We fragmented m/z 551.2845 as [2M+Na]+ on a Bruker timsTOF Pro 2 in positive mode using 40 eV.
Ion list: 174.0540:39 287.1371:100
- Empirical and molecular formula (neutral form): C14H20N2O3
- Proposed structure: CCc1ccnc(C(=O)N2CC(OC)CC2CO)c1
